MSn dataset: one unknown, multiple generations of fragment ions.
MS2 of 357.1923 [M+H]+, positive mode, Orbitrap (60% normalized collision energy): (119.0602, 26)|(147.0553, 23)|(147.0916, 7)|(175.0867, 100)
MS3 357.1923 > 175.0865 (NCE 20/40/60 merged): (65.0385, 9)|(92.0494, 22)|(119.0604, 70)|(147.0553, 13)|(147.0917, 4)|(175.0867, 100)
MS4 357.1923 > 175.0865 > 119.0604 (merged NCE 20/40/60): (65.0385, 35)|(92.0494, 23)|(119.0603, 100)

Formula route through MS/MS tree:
C19H25N4O3+ -(C9H14N2O2)-> C10H11N2O+ -(C3H4O)-> C7H7N2+
Assigned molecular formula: C19H24N4O3
Which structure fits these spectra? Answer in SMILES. CN1CC2C(CCCN2C(=O)Cn2c(=O)n(CC)c3ccccc32)C1=O
